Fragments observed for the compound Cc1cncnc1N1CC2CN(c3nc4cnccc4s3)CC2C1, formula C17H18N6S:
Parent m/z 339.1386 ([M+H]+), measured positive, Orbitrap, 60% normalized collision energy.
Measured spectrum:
- s (30-100%): 95.060 [C5H7N2+] / 122.071 [C6H8N3+] / 137.017 [C6H5N2S+] / 164.027 [C7H6N3S+] / 174.102 [C10H12N3+] / 178.043 [C8H8N3S+] / 339.138 [C17H19N6S+]
- m (5-30%): 44.049 [C2H6N+] / 136.087 [C7H10N3+] / 148.087 [C8H10N3+] / 160.087 [C9H10N3+] / 176.118 [C10H14N3+] / 190.097 / 202.043 [C10H8N3S+] / 230.074 [C12H12N3S+] / 245.085 [C12H13N4S+]
